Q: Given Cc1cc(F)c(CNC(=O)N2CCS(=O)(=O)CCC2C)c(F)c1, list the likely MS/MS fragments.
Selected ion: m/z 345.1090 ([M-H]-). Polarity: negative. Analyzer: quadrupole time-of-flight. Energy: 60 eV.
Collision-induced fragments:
(63.9627 100);
(64.9705 5);
(90.9860 2);
(98.0975 3);
(107.0292 16)
CCS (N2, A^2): 176.6
